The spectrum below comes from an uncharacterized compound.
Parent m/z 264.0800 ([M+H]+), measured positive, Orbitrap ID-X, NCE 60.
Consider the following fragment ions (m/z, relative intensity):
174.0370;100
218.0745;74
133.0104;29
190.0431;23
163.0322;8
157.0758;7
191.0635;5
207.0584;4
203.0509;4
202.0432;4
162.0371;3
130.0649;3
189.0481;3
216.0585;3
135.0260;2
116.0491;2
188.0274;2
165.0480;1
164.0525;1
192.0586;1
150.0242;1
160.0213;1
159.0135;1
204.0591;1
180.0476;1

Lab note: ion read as [M+H]+, so M = 264.0800 - 1.0073 = 263.0727 Da.
The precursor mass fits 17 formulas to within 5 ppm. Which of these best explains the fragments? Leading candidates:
C12H13N3O2S -0.5 ppm, 100%
C6H12F3N3O5 -0.7 ppm, 94%
C5H16ClFN5O2P +5.0 ppm, 51%
In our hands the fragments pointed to C12H13N3O2S: -0.5 ppm, RDBE 8.
Interpreting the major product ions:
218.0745 C11H12N3S+, loss of formic acid (or H2O + CO) (CH2O2)
191.0635 C10H11N2S+, loss of C2H3NO2
190.0431 C9H8N3S+, loss of C3H6O2
174.0370 C10H8NS+, loss of C2H6N2O2
163.0322 C8H7N2S+, loss of C4H7NO2
Matched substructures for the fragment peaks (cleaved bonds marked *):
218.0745 *CNc1ncnc2sc3c(c12)CCCC3
191.0635 *c1ncnc2sc3c(c12)CCCC3
Confirmed: O=C(O)CNc1ncnc2sc3c(c12)CCCC3 (C12H13N3O2S).
